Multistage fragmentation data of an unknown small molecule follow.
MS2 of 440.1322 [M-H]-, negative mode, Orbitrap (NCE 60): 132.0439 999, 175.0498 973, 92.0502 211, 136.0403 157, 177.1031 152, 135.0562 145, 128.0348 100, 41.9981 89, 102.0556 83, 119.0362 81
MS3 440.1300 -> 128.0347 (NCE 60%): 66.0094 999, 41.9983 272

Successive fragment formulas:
C19H18N7O6- -(C14H12N6O3)-> C5H6NO3-
FORMULA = C19H19N7O6
NAME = 2-((4-((2-Amino-4-Oxo-1H-Pteridin-6-Yl)Methylamino)Benzoyl)Amino)Pentanedioic Acid
SMILES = Nc1nc(=O)c2nc(CNc3ccc(C(=O)NC(CCC(=O)O)C(=O)O)cc3)cnc2[nH]1
REPORTED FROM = Arabidopsis thaliana, Angelica sinensis, Phaseolus vulgaris, Homo sapiens and others
